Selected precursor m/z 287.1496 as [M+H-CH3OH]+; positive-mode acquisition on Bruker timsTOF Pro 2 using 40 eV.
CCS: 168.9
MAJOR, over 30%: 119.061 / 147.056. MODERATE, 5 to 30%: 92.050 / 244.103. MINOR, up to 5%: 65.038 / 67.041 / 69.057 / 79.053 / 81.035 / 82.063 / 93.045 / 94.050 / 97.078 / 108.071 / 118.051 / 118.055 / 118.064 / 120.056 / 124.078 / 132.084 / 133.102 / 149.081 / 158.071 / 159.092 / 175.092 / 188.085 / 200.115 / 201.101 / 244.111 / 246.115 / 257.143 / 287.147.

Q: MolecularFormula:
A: C16H22N4O3
Q: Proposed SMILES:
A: CNC(=O)C1(COC)CCCN1C(=O)c1cnc(C2CC2)nc1
Q: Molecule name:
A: 1-(2-cyclopropylpyrimidine-5-carbonyl)-2-(methoxymethyl)-N-methylpyrrolidine-2-carboxamide
